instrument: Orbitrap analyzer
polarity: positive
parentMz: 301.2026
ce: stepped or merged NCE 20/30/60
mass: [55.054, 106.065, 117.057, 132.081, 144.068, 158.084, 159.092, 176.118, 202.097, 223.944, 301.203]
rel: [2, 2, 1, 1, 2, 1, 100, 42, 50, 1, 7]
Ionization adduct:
[M+H]+
Provide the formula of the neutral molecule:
C17H24N4O
Resolved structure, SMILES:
c12cc(C)ccc1n(C)c(CNC(=O)NCC1CCCC1)n2
